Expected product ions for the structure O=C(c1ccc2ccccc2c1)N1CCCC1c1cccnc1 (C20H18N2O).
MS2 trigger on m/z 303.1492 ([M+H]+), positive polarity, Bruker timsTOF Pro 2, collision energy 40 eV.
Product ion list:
mz:127.0549; intensity:55
mz:147.0925; intensity:9
mz:155.0499; intensity:100
mz:285.1375; intensity:3
Ion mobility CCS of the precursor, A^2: 180.4
